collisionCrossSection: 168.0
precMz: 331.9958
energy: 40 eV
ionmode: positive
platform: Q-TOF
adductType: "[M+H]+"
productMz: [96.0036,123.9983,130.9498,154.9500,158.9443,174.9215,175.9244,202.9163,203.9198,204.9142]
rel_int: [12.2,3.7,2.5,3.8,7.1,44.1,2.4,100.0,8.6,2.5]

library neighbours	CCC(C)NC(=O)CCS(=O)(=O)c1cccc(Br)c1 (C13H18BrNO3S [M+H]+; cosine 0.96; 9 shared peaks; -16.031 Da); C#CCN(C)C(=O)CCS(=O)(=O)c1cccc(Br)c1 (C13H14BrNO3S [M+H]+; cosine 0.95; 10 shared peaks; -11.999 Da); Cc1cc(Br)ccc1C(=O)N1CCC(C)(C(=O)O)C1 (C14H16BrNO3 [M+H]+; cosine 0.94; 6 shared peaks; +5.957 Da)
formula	C12H14BrNO3S
groups	amide, sulfone, benzene ring, aryl bromide
smiles	O=C(CCS(=O)(=O)c1cccc(Br)c1)NC1CC1
